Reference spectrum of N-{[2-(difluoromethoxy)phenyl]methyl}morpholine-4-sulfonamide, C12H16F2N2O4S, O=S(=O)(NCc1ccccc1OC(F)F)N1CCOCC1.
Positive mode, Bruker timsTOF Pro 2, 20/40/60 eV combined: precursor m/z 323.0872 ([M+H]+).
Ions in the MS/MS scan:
**+++ over 30%** 109.0451 [C7H6F+]	157.0463 [C8H7F2O+]
**++ 5 to 30%** 83.0294	91.0544 [C7H7+]	107.0494 [C7H7O+]	134.0602 [C8H8NO+]	283.0748 [C12H15N2O4S+]
**+ up to 5%** 77.0388 [C6H5+]	79.0546 [C6H7+]	84.0444 [C4H6NO+]	86.0601 [C4H8NO+]	132.0443 [C8H6NO+]	150.0223 [C4H8NO3S+]
